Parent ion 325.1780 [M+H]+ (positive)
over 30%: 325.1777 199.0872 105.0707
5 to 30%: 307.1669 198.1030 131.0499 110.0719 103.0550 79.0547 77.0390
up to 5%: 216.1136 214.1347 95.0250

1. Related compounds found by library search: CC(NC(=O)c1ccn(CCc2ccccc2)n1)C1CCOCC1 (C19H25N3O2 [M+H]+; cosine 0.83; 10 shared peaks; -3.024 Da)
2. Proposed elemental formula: C17H20N6O
3. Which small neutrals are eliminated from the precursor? H2O (water) to 307.1669
4. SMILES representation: CCc1nc(CNC(=O)c2ccn(CCc3ccccc3)n2)n[nH]1
5. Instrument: Bruker timsTOF Pro 2
6. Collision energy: stepped 20/40/60 eV
7. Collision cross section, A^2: 184.7
